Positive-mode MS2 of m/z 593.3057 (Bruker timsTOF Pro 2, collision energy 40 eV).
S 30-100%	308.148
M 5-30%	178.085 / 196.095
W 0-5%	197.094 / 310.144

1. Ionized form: [2M+Na]+
2. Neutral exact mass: 285.1576
3. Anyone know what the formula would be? C14H23NO5
4. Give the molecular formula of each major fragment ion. 308.148 C14H23NNaO5+, 196.095 C8H15NNaO3+, 178.085 C8H13NNaO2+
5. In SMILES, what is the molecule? CCOC1CC1C(=O)N(CCC(=O)O)CC1CCCO1
